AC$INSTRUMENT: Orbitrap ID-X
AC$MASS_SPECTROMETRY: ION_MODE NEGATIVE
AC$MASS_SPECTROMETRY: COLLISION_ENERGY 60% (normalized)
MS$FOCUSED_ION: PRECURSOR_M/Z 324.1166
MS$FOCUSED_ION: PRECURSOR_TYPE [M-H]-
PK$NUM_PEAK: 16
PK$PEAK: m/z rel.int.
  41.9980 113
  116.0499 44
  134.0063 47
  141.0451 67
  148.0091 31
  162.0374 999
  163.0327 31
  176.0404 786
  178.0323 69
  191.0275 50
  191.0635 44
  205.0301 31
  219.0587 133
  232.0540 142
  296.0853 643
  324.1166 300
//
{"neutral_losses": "C2H4 (ethylene) to 296.0853; C7H8 (toluene) to 232.0540", "formula": "C18H19N3OS", "groups": "aniline nitrogen; benzene ring; thiophene; pyrimidine", "smiles": "Cn1c(NCc2ccccc2)nc2sc3c(c2c1=O)CCCC3"}
